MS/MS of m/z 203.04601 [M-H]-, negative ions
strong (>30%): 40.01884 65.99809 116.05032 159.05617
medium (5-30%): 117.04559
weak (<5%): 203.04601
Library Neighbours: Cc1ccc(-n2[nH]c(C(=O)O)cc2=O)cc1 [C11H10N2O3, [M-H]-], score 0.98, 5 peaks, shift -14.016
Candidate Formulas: C8H10F2N2S (+0.1 ppm), C10H8N2O3 (-1.0 ppm), C7H12ClF3O (+2.0 ppm), C6H12F3O2P (+2.9 ppm), C5H9ClN6O (+3.2 ppm)
Formula: C10H8N2O3
Fragments: 159.05617 C9H7N2O-, 65.99809 C3NO-
Neutral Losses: CO2 (carbon dioxide) to 159.05617
Smiles: O=C(O)c1cc(=O)n(-c2ccccc2)[nH]1
Instrument: Orbitrap ID-X
Collision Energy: NCE 20%
